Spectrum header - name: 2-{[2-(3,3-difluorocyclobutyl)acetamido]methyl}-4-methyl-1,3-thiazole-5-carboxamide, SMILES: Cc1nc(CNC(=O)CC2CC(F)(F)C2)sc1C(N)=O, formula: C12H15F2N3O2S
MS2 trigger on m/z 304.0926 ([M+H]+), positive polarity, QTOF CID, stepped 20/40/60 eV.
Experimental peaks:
77.0209	65
85.0461	96
91.0365	41
112.0227	84
127.0336	160
155.0283	999
172.0548	622
284.0873	76
304.0931	754
Ion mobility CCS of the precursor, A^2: 165.9
